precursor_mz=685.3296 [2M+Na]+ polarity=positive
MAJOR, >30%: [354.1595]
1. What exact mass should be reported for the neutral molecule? 331.1696
2. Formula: C18H22FN3O2
3. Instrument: Bruker timsTOF Pro 2
4. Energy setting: 40 eV
5. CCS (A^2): 259.7
